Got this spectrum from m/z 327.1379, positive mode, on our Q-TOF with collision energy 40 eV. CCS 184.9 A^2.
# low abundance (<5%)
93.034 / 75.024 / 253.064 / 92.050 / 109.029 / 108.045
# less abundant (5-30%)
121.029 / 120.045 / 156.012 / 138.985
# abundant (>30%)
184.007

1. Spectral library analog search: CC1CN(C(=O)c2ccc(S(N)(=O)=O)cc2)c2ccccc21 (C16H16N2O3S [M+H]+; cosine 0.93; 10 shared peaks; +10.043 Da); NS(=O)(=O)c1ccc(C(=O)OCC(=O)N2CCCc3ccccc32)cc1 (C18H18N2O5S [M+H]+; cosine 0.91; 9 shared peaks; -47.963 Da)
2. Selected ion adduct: [M+H]+
3. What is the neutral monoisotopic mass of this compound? 326.1300
4. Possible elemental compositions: C15H22N2O4S (+1.8 ppm), C14H27ClO4S (-3.8 ppm), C13H21F3N2O2S (+9.3 ppm); 53 CHNOPSFCl formulas within 10 ppm
5. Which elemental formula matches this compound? C15H22N2O4S
6. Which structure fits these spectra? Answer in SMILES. O=S(N)(=O)c1ccc(C(=O)N2CCC(OCC(C)C)C2)cc1
